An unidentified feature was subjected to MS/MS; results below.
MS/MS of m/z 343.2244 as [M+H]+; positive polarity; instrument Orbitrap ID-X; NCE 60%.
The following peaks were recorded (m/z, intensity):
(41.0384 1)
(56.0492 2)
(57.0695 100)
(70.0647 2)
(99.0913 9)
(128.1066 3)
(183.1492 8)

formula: C18H26N6O
smiles: c1cc(-n2nnnc2CN2CCN(C(=O)C(C)(C)C)CC2)ccc1C
